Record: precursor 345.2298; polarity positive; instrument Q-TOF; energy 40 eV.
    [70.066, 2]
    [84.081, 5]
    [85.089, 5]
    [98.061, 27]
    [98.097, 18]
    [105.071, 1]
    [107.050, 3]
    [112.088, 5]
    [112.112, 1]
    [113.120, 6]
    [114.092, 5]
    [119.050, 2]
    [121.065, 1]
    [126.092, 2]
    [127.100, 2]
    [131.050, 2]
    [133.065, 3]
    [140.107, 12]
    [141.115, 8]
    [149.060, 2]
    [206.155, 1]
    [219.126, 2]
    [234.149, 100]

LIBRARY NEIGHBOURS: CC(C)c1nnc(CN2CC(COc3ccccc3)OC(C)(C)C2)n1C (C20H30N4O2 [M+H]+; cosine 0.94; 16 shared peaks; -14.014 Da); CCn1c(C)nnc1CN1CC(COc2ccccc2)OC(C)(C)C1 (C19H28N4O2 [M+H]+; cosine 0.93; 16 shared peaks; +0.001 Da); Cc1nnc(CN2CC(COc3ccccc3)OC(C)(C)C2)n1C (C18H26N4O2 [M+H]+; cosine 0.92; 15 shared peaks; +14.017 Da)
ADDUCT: [M+H]+
CANDIDATE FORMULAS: C9H29FN10OS (-1.5 ppm), C12H28N10S (+1.8 ppm), C19H28N4O2 (+3.8 ppm), C14H26F2N8 (-6.8 ppm); 21 CHNOPSFCl formulas within 10 ppm
FORMULA: C19H28N4O2
SMILES: CCc1nnc(CN2CC(COc3ccccc3)OC(C)(C)C2)n1C
